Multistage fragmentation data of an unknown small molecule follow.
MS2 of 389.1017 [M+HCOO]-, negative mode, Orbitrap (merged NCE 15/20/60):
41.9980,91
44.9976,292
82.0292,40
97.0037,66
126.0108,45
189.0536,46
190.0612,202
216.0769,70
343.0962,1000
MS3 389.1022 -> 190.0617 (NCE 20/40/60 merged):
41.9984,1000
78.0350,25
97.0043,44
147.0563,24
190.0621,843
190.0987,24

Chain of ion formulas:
C18H18ClN4O4- -(C9H10ClNO2)-> C9H8N3O2-
Question: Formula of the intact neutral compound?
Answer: C17H17ClN4O2
Question: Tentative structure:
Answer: O=C(CN1CCN(c2cccc(Cl)c2)C1=O)NCc1cccnc1
